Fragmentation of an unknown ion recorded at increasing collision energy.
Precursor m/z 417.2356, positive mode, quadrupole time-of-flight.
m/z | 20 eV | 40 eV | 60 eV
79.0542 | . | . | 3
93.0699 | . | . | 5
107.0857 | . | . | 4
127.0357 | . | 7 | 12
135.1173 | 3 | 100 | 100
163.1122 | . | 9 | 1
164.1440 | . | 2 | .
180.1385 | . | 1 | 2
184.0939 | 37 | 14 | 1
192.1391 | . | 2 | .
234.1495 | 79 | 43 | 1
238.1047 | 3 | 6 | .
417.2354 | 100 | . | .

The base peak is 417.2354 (C24H31F2N2O2+) when the collision energy is low and 135.1173 (C10H15+) when it is high.
adduct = [M+H]+
fragments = 234.1495 C14H20NO2+; 184.0939 C10H12F2N+; 135.1173 C10H15+; 127.0357 C7H5F2+
formula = C24H30F2N2O2
smiles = O=C(CCNC(=O)C12CC3CC(CC(C3)C1)C2)N(Cc1c(F)cccc1F)C1CC1
